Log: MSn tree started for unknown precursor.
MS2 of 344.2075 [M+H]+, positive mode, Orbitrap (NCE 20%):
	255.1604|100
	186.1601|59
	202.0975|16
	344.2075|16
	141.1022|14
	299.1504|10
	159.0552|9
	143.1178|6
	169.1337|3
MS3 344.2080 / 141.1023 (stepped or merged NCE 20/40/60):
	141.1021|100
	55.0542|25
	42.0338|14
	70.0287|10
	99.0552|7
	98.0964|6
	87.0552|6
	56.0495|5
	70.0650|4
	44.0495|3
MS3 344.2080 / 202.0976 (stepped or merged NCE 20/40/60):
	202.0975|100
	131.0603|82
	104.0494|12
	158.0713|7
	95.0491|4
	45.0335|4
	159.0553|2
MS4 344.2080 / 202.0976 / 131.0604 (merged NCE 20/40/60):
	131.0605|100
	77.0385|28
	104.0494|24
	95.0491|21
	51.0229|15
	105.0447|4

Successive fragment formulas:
C18H26N5O2+, minus C11H13N3O gives C7H13N2O+
C18H26N5O2+, minus C7H14N2O gives C11H12N3O+, minus C3H5NO gives C8H7N2+
Formula	C18H25N5O2
Smiles	CN(C)C(=O)N1CCN(C(=O)Cc2[nH]nc3ccccc23)C(C)(C)C1
